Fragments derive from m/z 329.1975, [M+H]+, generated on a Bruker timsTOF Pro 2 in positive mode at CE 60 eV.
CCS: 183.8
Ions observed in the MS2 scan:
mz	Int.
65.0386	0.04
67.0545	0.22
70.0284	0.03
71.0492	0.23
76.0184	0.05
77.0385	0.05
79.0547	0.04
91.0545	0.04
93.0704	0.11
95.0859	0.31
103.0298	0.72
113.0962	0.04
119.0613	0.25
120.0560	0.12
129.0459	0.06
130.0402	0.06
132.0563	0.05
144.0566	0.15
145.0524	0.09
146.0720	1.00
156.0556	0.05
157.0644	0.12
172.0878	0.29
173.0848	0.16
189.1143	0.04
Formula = C18H24N4O2
Groups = amide; nitrile; pyridine; piperazine
Name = 6-[4-(2-ethyloxane-3-carbonyl)piperazin-1-yl]pyridine-3-carbonitrile
Smiles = CCC1OCCCC1C(=O)N1CCN(c2ccc(C#N)cn2)CC1
